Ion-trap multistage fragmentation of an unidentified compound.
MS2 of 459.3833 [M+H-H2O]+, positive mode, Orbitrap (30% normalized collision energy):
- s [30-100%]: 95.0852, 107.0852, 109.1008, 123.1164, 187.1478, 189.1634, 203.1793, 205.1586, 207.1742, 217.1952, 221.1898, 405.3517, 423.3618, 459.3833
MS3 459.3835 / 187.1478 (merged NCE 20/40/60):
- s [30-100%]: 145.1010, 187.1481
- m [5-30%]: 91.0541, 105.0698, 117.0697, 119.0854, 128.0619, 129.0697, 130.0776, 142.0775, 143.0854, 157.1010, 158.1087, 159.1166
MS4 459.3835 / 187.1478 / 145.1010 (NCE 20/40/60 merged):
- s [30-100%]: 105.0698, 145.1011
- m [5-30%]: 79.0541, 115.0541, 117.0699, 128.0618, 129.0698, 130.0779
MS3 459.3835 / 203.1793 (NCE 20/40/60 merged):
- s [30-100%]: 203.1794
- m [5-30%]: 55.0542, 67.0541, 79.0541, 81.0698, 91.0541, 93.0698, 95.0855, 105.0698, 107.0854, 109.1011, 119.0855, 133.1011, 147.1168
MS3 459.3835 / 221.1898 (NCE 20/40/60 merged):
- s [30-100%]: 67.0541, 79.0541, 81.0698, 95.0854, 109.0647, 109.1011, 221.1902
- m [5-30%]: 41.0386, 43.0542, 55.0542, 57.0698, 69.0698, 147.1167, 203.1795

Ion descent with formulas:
C30H51O3+, minus C16H32O3 gives C14H19+, minus C3H6 gives C11H13+
C30H51O3+, minus C15H28O3 gives C15H23+
C30H51O3+, minus C15H26O2 gives C15H25O+
formula	C30H52O4
class	Lipids and lipid-like molecules > Prenol lipids > Triterpenoids
smiles	CC(C)=CCCC(C)(O)C1CCC2(C)C1C(O)CC1C3(C)CCC(O)C(C)(C)C3C(O)CC12C
name	Protopanaxatriol
